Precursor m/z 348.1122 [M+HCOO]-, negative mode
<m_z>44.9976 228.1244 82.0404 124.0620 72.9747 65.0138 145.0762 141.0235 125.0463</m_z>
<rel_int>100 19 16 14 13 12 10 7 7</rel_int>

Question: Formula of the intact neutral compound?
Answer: C14H17N5OS
Question: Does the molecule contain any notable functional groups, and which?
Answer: amide; thioether; benzene ring; pyrimidine
Question: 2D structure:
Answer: C(Sc1nc(N)cc(N)n1)C(=O)NC(C)c1ccccc1
Question: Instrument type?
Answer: Orbitrap ID-X
Question: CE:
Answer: 60% (normalized)
